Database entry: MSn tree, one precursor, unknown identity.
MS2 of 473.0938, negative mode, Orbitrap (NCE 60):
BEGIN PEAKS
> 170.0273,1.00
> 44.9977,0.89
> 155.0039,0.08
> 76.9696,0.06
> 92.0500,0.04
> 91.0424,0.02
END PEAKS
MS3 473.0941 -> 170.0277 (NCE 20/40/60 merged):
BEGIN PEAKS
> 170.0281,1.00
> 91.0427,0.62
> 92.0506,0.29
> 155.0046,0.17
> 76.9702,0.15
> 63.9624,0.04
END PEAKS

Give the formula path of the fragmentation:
C23H22ClN2O5S- -(C16H14ClNO3)-> C7H8NO2S-
{"adduct": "[M+HCOO]-", "formula": "C22H21ClN2O3S", "smiles": "CS(=O)(=O)N(Cc1ccc(C(=O)NCc2ccccc2Cl)cc1)c1ccccc1"}
